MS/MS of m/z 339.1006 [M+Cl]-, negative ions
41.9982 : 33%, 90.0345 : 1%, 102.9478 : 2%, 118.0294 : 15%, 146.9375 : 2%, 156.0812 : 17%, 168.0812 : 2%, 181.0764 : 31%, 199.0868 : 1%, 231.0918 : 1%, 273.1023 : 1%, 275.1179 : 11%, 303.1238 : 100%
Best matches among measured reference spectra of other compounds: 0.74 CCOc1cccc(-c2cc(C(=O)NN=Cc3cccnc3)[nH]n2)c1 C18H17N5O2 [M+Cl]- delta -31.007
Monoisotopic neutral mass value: 304.1324
So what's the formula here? C18H16N4O
What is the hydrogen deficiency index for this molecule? 13
Write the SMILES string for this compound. Cc1ccc2nc(C)c(C(=O)NN=Cc3cccnc3)cc2c1
Instrument: Orbitrap ID-X, MSn scans merged into one pseudo-MS2
Collision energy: NCE 15/20/40/60 merged
